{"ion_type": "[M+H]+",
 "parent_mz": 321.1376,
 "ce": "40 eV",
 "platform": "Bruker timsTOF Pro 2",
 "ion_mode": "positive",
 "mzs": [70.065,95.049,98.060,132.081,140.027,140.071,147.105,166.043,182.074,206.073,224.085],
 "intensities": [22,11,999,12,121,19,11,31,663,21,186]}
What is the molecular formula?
C17H21ClN2O2
Determine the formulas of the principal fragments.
224.085 C12H15ClNO+, 182.074 C10H13ClN+, 166.043 C9H9ClN+, 140.027 C7H7ClN+, 98.060 C5H8NO+
Count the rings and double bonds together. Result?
8
Annotation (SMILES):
CC1(C)CN(C(=O)CC2CCCC(=O)N2)c2cccc(Cl)c21
